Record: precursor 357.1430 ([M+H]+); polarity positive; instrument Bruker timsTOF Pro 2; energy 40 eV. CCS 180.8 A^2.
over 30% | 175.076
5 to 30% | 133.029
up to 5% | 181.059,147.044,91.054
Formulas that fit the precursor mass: C14H20F4N2O4 (-0.6 ppm), C17H19F3N2O3 (+2.7 ppm), C20H24N2S2 (-6.6 ppm), C12H18ClFN10 (-8.8 ppm), C18H25ClO5 (-9.3 ppm); 79 CHNOPSFCl formulas within 10 ppm. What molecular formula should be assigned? C17H19F3N2O3. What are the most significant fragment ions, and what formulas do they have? 175.076 C11H11O2+, 133.029 C8H5O2+. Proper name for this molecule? 4-(3,3-dimethyl-2,3-dihydro-1-benzofuran-7-carbonyl)-1-(2,2,2-trifluoroethyl)piperazin-2-one. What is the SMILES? CC1(C)COc2c(C(=O)N3CCN(CC(F)(F)F)C(=O)C3)cccc21.
